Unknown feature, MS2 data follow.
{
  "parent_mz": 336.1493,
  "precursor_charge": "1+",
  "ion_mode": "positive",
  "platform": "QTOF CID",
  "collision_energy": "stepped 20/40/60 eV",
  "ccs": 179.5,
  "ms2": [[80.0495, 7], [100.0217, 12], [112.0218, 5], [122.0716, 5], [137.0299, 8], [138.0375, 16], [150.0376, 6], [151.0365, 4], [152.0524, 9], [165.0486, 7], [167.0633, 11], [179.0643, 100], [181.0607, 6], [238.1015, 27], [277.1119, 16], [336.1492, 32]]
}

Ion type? [M+H]+. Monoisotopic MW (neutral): 335.1416. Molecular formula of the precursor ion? C15H22N5O2S+. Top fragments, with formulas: 277.1119 C13H17N4OS+; 238.1015 C11H16N3OS+; 179.0643 C9H11N2S+; 167.0633 C8H11N2S+; 152.0524 C8H10NS+; 138.0375 C7H8NS+; 137.0299 C7H7NS+; 100.0217 C4H6NS+. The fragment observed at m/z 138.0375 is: C7H8NS+. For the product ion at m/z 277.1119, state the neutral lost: C2H5NO. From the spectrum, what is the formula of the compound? C15H21N5O2S. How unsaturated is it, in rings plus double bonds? 8. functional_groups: amide, tertiary amine, pyrrolidine, thiazole. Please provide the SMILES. CCc1nc(CN2CCC(NC(C)=O)(c3nc(C)cs3)C2)no1.
